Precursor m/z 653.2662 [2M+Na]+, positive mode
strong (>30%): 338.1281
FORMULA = C17H18FN3O2
RDBE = 10
INSTRUMENT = Bruker timsTOF Pro 2
COLLISION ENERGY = 60 eV
CCS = 252.4
